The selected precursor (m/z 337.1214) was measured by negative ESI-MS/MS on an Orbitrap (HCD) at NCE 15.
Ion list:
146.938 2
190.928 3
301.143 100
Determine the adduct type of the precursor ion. [M+Cl]-. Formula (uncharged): C18H22O4. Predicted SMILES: CC(Cc1ccc(O)c(O)c1)C(C)Cc1ccc(O)c(O)c1. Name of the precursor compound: Masoprocol. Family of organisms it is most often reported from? Zygophyllaceae.
